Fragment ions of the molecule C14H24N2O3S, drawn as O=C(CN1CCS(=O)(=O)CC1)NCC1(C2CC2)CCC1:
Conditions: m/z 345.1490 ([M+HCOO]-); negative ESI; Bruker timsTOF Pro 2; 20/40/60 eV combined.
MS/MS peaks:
mz = [78.9850,111.0243,181.1345,207.1501,235.1815,299.1434];
RelativeIntensity = [5,2,22,19,8,100];
ion = ["CH3O2S-","","C10H17N2O-","C12H19N2O-","C14H23N2O-","C14H23N2O3S-"]
